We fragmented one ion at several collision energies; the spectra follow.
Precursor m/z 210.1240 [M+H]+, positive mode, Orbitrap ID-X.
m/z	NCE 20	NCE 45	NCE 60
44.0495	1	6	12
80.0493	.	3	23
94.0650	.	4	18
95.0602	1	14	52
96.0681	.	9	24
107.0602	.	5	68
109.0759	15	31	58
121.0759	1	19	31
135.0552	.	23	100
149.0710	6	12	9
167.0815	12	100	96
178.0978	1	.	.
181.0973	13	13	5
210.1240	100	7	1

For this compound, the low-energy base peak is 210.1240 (C10H16N3O2+) and the high-energy base peak is 135.0552 (C7H7N2O+).
FORMULA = C10H15N3O2
SMILES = COC(=O)C1CNCC1c1cncn1C
